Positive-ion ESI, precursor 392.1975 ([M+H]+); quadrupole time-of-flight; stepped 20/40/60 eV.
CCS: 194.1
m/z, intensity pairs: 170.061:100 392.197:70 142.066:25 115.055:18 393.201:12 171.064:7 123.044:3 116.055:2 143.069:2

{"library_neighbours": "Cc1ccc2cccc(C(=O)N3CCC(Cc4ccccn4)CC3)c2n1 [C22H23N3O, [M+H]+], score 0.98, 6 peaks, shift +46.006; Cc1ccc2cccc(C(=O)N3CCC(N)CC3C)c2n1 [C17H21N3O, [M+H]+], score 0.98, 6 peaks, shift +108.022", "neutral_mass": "391.1896", "formula": "C23H25N3O3", "fragments": "170.061 C11H8NO+, 142.066 C10H8N+", "rdbe": "13", "smiles": "c1c(C)oc(C)c1C(=O)NC1CCN(C(=O)c2cccc3ccc(C)nc23)CC1", "name": "2,5-dimethyl-N-[1-(2-methylquinoline-8-carbonyl)piperidin-4-yl]furan-3-carboxamide"}
